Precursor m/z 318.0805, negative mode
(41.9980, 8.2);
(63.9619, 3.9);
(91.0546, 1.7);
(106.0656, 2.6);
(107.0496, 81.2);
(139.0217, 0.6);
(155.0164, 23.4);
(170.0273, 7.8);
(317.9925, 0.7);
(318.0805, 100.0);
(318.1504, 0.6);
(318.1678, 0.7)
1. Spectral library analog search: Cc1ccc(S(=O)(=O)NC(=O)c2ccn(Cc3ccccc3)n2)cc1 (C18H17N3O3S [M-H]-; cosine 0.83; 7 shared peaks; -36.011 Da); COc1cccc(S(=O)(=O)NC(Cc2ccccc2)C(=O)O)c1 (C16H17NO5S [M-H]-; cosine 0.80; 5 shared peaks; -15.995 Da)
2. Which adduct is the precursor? [M-H]-
3. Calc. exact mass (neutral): 319.0878
4. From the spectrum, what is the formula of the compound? C16H17NO4S
5. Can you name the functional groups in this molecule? amide; sulfonamide; benzene ring
6. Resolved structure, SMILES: c1(OCC(=O)NS(=O)(=O)c2ccc(C)cc2)ccccc1C
7. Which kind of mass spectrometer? Orbitrap ID-X
8. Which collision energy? stepped or merged NCE 20/45/60
